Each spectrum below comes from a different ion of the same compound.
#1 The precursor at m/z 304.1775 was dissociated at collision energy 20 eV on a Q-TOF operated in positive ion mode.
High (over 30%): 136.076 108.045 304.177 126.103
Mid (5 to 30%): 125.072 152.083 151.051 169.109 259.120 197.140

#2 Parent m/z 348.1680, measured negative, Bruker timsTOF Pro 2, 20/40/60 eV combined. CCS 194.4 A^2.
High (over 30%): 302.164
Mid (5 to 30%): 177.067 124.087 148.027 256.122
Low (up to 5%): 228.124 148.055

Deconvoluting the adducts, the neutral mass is 303.1702 from 304.1775 as [M+H]+; 303.1698 from 348.1680 as [M+HCOO]-.
Which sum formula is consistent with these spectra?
C15H21N5O2
Major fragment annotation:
from the [M+H]+ precursor, 152.083 C7H10N3O+, 136.076 C8H10NO+, 126.103 C6H12N3+, 125.072 C6H9N2O+, 108.045 C6H6NO+
Give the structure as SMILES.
CCCn1cc(NC(=O)NCc2cccnc2OCC)cn1
